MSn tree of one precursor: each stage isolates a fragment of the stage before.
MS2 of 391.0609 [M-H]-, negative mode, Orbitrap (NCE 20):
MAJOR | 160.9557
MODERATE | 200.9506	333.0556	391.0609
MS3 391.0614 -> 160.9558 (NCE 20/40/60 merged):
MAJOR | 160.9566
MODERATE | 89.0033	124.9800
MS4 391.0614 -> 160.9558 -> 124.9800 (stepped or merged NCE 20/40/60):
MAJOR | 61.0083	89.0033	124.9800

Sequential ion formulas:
C19H17Cl2N2O3- -(C13H14N2O2)-> C6H3Cl2O- -(ClH)-> C6H2ClO-
Elemental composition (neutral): C19H18Cl2N2O3
Which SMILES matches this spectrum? O=C(COc1ccc(Cl)cc1Cl)Nc1cccc(N2CCCCC2=O)c1
